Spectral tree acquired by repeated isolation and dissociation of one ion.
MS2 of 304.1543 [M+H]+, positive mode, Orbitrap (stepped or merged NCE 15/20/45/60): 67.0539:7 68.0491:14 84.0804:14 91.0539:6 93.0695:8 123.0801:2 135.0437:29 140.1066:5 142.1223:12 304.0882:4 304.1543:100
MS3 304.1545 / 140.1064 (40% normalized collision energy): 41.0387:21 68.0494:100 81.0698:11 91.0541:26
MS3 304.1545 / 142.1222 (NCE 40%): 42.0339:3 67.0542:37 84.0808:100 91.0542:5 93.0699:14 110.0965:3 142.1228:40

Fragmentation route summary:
C17H22NO4+, minus C9H8O3 gives C8H14NO+
C17H22NO4+, minus C9H6O3 gives C8H16NO+
Question: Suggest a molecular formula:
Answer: C17H21NO4
Question: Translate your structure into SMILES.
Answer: COC1CC2CCC(C1)N2C(=O)Cc1ccc2c(c1)OCO2
